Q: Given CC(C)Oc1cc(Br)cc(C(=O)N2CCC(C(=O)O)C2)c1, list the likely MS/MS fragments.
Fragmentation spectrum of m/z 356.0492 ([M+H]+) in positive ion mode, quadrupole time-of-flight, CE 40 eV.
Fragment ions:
142.9497:4 170.9448:19 198.9398:100 240.9864:18
Ion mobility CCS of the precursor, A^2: 179.5
